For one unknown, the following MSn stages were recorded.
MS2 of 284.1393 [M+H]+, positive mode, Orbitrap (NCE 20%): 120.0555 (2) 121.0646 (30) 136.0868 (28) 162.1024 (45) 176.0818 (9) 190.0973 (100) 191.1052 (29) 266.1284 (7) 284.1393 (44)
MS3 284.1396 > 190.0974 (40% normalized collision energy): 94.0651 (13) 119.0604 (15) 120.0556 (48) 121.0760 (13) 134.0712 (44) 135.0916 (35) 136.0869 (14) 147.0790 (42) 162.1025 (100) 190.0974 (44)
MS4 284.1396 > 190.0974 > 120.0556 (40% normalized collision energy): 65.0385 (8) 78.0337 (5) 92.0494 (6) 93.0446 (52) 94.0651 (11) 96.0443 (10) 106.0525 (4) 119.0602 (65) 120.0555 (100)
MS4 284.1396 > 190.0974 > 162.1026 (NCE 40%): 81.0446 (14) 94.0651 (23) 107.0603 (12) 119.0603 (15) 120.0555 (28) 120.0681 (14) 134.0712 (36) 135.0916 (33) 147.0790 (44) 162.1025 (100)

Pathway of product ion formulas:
C16H18N3O2+ -(C6H6O)-> C10H12N3O+ -(C4H6O)-> C6H6N3+
C16H18N3O2+ -(C6H6O)-> C10H12N3O+ -(CO)-> C9H12N3+
Proposed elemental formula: C16H17N3O2
Structure, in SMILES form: CC(Oc1ccccc1)C(=O)Nc1nccnc1C1CC1
